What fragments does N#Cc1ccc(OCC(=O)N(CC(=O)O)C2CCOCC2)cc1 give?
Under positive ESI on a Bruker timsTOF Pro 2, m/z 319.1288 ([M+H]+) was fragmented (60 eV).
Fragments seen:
- big peaks: 102.034 [C7H4N+]
- mid-size peaks: 77.040 [C6H5+] 104.051 [C7H6N+] 120.045 [C7H6NO+] 130.040 132.045 [C8H6NO+]
- small peaks: 74.015 [C6H2+] 128.070 [C6H10NO2+]
